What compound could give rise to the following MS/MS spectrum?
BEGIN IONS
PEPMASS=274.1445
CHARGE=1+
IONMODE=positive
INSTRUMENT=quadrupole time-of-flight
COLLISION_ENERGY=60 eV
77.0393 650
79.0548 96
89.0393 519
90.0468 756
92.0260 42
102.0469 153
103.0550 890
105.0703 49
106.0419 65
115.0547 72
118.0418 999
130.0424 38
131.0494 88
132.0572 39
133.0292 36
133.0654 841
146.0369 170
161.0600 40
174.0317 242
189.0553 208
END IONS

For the [M+H]+ case the neutral comes to 274.1445 - 1.0073 = 273.1372 Da.
My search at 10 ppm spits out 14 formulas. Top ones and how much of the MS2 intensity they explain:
C16H19NO3 +2.7 ppm, 100%
C10H20N5O2P +6.5 ppm, 89%
C9H16FN7O2 +8.3 ppm, 89%
Top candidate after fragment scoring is C16H19NO3 at +2.7 ppm with RDBE 8.
Proposed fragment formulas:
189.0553 C11H9O3+, loss of C5H11N
133.0654 C9H9O+, loss of C7H11NO2
118.0418 C8H6O+, loss of C8H14NO2
103.0550 C8H7+, loss of C8H13NO3
77.0393 C6H5+, loss of C10H15NO3; phenyl
With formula C16H19NO3, the structure that explains the spectrum is CCC1CN(C(=O)c2oc3c(OC)cccc3c2C)C1.
